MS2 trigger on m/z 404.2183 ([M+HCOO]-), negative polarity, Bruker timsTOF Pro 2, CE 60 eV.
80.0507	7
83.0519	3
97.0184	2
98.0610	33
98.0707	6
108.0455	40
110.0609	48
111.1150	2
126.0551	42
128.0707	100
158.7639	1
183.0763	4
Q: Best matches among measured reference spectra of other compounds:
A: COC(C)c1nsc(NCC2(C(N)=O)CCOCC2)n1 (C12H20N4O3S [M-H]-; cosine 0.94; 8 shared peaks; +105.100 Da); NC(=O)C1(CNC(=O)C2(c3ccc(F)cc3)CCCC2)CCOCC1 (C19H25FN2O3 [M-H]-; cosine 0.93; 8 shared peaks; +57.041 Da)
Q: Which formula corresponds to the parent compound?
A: C20H29N3O3
Q: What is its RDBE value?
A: 8
Q: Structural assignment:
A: NC(=O)C1(CNC(=O)N2CCC(Cc3ccccc3)CC2)CCOCC1
